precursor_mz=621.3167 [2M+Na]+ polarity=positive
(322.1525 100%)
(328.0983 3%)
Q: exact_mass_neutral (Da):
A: 299.1634
Q: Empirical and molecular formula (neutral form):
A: C17H21N3O2
Q: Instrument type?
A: Bruker timsTOF Pro 2
Q: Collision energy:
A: 20 eV
Q: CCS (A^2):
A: 248.1
